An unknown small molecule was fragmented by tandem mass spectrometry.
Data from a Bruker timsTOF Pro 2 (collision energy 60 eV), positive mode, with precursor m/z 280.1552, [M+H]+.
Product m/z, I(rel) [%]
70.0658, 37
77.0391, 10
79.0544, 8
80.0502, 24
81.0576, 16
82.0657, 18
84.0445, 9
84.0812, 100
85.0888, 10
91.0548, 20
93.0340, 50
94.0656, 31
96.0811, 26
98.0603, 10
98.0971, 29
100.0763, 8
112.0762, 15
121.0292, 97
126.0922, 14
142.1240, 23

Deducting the [M+H]+ adduct from the precursor gives 280.1552 - 1.0073 = 279.1479 Da.
Considering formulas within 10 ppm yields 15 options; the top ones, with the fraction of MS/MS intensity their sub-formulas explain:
C16H17N5 -1.7 ppm, 78%
C15H21NO4 +3.1 ppm, 100%
C13H18FN5O -5.8 ppm, 100%
Fragment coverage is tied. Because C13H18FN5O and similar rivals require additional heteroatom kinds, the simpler C15H21NO4 is chosen (+3.1 ppm; RDBE 6).
Observed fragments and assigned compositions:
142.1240 C8H16NO+, loss of C7H6O3
121.0292 C7H5O2+, loss of C8H17NO2
98.0971 C6H12N+, loss of C9H10O4
96.0811 C6H10N+, loss of C9H12O4
94.0656 C6H8N+, loss of C9H14O4
93.0340 C6H5O+, loss of C9H17NO3
84.0812 C5H10N+, loss of C10H12O4
80.0502 C5H6N+, loss of C10H16O4
70.0658 C4H8N+, loss of C11H14O4
The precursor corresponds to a C15H21NO4 species with structure CC1CN(CCOc2ccccc2C(=O)O)CC(C)O1.
